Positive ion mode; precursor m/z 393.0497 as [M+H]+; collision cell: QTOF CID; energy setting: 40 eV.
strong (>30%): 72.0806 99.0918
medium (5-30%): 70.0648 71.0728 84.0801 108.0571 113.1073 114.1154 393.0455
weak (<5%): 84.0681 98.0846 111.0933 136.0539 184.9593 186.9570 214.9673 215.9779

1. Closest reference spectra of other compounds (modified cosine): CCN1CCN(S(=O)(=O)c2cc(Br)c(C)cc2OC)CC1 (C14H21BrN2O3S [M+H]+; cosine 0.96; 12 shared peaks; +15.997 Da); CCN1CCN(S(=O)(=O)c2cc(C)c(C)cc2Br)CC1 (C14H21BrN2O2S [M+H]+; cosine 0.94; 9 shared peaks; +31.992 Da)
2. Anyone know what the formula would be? C14H21BrN2O4S
3. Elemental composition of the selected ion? C14H22BrN2O4S+
4. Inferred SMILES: CCN1CCN(S(=O)(=O)c2cc(OC)c(Br)cc2OC)CC1
